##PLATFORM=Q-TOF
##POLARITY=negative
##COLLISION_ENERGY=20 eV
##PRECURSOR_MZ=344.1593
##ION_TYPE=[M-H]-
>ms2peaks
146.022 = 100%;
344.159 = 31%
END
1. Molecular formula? C16H22F3N3O2
2. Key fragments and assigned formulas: 146.022 C6H3F3N-
3. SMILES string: CC(C)CN1CCOC(CNC(=O)c2cccnc2C(F)(F)F)C1
